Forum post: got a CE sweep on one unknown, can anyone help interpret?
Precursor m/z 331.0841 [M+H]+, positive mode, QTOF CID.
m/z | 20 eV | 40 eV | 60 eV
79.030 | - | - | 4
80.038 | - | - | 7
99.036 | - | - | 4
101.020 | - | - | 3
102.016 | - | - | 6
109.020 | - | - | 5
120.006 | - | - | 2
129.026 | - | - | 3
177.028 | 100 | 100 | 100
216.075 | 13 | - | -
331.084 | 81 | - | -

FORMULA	C13H13F3N4OS
SMILES	Cc1csc(N(C(=O)c2cc(C(F)(F)F)n(C)n2)C2CC2)n1
